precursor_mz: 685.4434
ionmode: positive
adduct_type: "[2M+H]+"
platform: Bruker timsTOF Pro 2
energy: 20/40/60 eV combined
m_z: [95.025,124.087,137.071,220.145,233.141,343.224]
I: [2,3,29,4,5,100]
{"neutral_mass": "342.2168", "fragments": "343.224 C18H27N6O+; 233.141 C12H17N4O+; 220.145 C12H18N3O+; 137.071 C7H9N2O+; 124.087 C6H10N3+", "formula": "C18H26N6O", "rdbe": "9", "smiles": "C1CC(N(C)c2ccc(C)nn2)CCN1C(=O)c1cnn(C(C)C)c1"}
